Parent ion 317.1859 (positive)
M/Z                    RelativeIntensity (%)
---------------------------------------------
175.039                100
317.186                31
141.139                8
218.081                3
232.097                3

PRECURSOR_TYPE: [M+H]+
Chemical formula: C18H24N2O3
Annotated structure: COc1ccc2occ(C(=O)N3CCN(C)CC3C(C)C)c2c1
Instrument: Orbitrap ID-X
Which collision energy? NCE 20%
